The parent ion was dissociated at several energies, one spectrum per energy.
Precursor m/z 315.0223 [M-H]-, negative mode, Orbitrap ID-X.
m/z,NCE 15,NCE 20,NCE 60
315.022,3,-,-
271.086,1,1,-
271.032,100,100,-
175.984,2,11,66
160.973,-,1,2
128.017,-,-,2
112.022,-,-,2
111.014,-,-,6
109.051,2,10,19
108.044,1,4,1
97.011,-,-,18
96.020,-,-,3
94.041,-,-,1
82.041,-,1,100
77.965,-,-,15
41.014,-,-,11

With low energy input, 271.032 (C9H11N4O2S2-) is the prominent product ion; with high energy input, 82.041 (C3H4N3-) is.
Q: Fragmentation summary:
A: 271.032 C9H11N4O2S2-; 175.984 C5H6NO2S2-; 109.051 C4H5N4-; 97.011 C5H5S-; 82.041 C3H4N3-; 77.965 NO2S-
Q: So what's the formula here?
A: C10H12N4O4S2
Q: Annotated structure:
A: Cc1cc(S(=O)(=O)NCCc2ncn[nH]2)sc1C(=O)O
